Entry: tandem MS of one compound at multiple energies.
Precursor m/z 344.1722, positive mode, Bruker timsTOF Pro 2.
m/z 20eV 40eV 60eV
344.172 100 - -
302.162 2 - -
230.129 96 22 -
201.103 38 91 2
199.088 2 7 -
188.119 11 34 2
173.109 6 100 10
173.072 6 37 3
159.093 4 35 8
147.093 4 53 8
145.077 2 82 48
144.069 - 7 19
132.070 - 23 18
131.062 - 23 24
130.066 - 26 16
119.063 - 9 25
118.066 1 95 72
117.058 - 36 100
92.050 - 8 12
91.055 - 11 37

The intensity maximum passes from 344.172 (C17H22N5O3+) at low energy to 117.058 (C8H7N+) at high energy.
ADDUCT	[M+H]+
FRAGMENTS	230.129 C13H16N3O+, 201.103 C12H13N2O+, 188.119 C11H14N3+, 173.109 C11H13N2+, 173.072 C10H9N2O+, 159.093 C10H11N2+, 147.093 C9H11N2+, 145.077 C9H9N2+
FORMULA	C17H21N5O3
SMILES	COCc1noc(CNC2CC(=O)N(C3CC3)C2c2cccnc2)n1
